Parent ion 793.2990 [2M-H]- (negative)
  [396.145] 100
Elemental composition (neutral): C22H23NO6. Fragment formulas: 396.145 C22H22NO6-. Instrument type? Bruker timsTOF Pro 2. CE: 20 eV. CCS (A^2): 268.1.
